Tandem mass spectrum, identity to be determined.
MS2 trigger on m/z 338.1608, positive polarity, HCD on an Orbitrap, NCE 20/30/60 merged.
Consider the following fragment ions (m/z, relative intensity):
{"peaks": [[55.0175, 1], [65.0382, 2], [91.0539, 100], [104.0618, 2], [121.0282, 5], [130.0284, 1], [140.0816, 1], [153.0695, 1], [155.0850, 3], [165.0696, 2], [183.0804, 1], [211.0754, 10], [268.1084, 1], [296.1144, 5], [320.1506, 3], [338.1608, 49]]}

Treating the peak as [M+H]+ leaves a neutral of 338.1608 - 1.0073 = 337.1535 Da.
For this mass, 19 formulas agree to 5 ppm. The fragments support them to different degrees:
C10H23N7O4S +0.9 ppm, 88%
C18H19N5O2 -1.0 ppm, 100%
C9H21FN9O2P -1.4 ppm, 100%
C10H21ClFN9O -1.9 ppm, 95%
Result: C18H19N5O2 (-1.0 ppm, RDBE 12). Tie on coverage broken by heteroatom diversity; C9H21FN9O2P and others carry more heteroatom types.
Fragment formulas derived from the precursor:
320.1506 C18H18N5O+, loss of water (H2O)
296.1144 C15H14N5O2+, loss of propene (C3H6)
211.0754 C14H11O2+, loss of C4H9N5
121.0282 C7H5O2+, loss of C11H15N5
91.0539 C7H7+, loss of C11H13N5O2; benzyl/tropylium
Which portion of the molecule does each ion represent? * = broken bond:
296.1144 *n1nnc(NC(=O)c2cccc(OCc3ccccc3)c2)n1
211.0754 *C(=O)c1cccc(OCc2ccccc2)c1
121.0282 *Oc1cccc(C(*)=O)c1
91.0539 *Cc1ccccc1
The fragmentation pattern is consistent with CCCn1nnc(NC(=O)c2cccc(OCc3ccccc3)c2)n1, formula C18H19N5O2.
